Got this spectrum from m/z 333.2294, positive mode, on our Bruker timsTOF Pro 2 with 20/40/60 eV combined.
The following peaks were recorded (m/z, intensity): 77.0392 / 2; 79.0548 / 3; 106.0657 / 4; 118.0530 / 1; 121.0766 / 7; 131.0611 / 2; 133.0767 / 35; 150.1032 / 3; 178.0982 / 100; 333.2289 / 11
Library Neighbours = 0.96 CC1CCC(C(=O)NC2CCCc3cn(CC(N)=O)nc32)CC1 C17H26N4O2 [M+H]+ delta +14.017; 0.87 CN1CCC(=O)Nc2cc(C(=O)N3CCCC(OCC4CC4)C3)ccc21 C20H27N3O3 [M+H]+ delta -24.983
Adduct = [M+H]+
Neutral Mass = 332.2212
Candidate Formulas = C16H33N2O3P (-2.3 ppm), C18H28N4O2 (+2.7 ppm), C23H28N2 (-9.4 ppm); 14 CHNOPSFCl formulas within 10 ppm
Formula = C18H28N4O2
Fragments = 178.0982 C9H12N3O+; 133.0767 C8H9N2+; 121.0766 C7H9N2+
Groups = amide; pyrazole
Smiles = CC(C)CC1(C(=O)NC2CCCc3cn(CC(N)=O)nc32)CCC1
